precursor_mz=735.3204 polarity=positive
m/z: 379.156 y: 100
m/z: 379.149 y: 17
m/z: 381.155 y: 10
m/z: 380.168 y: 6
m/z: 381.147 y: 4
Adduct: [2M+Na]+
Neutral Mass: 356.1671
Formula: C19H24N4OS
Fragments: 379.156 C19H24N4NaOS+
Instrument: Bruker timsTOF Pro 2
Collision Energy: 40 eV
Ccs: 267.3
